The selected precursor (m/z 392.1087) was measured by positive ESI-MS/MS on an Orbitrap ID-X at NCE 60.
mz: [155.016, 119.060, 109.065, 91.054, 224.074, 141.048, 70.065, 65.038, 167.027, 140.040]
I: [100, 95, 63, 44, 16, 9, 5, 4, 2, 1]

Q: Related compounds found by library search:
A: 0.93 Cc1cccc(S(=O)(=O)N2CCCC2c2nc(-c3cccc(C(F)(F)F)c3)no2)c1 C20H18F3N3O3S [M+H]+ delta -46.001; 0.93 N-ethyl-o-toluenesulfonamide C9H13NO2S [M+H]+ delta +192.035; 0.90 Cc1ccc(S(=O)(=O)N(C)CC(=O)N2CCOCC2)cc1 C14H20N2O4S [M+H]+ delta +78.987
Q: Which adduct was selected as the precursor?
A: [M+H]+
Q: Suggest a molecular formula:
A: C18H21N3O3S2
Q: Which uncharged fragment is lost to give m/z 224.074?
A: C7H8N2OS
Q: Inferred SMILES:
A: Cc1ccc(S(=O)(=O)N2CCCC2C(=O)Nc2nc3c(s2)CCC3)cc1
